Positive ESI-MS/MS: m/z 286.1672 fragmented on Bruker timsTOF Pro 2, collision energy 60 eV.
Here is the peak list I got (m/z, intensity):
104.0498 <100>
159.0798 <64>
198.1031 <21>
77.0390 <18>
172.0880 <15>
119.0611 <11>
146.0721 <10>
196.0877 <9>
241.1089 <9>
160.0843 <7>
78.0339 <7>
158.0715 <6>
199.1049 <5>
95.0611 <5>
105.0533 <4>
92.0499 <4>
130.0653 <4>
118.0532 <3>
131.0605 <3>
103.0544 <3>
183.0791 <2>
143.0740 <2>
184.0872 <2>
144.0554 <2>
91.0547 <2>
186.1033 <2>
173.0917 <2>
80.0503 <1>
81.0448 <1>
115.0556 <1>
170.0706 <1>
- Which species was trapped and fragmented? [M+H]+
- Neutral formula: C15H19N5O
- Groups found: urea, benzene ring
- Proposed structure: CCNC(=O)NC1CCc2nnc(-c3ccccc3)n2C1
